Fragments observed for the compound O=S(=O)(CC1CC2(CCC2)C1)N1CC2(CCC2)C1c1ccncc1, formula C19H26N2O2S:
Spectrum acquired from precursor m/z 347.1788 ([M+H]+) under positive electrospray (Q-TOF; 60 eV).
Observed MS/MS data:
pk 79.0433 66
pk 80.0506 27
pk 105.0457 51
pk 106.0661 19
pk 107.0621 22
pk 117.0580 28
pk 118.0658 100
pk 130.0663 18
pk 144.0813 18
pk 145.0775 57
pk 146.0971 19
pk 157.0765 25
CCS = 193.5
